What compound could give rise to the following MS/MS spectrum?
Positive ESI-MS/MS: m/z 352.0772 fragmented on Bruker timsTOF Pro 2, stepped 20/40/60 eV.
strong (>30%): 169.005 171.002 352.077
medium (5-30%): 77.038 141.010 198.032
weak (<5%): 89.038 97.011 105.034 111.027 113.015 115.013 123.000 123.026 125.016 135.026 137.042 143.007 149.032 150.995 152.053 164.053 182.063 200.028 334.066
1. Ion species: [M+H]+
2. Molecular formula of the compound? C17H18ClNO3S
3. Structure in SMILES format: O=C(O)c1ccc(Cl)c(CN2CC(CO)C(c3ccsc3)C2)c1
